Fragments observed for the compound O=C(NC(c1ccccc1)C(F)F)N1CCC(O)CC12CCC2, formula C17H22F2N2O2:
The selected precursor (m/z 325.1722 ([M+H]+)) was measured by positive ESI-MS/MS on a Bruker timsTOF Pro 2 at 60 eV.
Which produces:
>30%	91.0547	79.0551	77.0396	96.0812
5-30%	141.0517	124.1124	95.0862	81.0709	118.0661	67.0553	81.0581
<5%	82.0660	93.0700	80.0500	105.0706
CCS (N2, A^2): 171.0
